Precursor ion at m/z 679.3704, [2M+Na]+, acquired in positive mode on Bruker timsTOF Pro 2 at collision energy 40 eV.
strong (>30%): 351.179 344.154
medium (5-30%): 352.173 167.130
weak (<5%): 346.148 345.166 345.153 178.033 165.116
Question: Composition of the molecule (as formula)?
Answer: C18H24N4O2
Question: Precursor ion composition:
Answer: C36H48N8NaO4+
Question: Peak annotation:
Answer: 351.179 C18H24N4NaO2+, 167.130 C8H15N4+
Question: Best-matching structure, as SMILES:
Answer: Cc1cccc(C(=O)NC2CCCCC2n2cc(CO)nn2)c1C
